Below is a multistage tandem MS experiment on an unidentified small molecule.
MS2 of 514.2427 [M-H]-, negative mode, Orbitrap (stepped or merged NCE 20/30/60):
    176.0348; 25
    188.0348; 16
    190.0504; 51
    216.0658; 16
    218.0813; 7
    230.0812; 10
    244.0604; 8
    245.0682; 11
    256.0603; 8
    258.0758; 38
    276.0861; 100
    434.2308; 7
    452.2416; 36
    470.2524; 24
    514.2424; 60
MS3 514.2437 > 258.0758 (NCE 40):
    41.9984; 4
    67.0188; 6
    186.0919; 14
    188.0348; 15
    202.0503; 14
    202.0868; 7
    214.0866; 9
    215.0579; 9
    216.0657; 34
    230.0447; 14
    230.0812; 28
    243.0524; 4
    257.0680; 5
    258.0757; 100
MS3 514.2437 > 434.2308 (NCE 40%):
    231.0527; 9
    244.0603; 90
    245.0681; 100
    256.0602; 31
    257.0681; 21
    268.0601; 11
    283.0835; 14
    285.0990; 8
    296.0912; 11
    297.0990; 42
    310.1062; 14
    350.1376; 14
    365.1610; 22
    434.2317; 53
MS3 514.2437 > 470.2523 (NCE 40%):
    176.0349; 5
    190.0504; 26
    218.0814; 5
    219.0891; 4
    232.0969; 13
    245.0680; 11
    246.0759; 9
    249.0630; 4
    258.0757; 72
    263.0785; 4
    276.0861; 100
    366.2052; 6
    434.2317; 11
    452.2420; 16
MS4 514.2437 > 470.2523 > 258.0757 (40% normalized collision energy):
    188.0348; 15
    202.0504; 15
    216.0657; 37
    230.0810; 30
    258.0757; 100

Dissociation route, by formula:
C28H36NO8- -(C14H24O4)-> C14H12NO4-
C28H36NO8- -(CO2)-> C27H36NO6- -(C13H24O2)-> C14H12NO4-
1. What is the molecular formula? C28H37NO8
2. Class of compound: Carboxylic acids and derivatives / Amino acids, peptides, and analogues
3. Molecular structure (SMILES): CC(C)=CCCC(C)=CCCC1(C)Oc2c(c(O)cc3c2CN(C(CCC(=O)O)C(=O)O)C3=O)CC1O
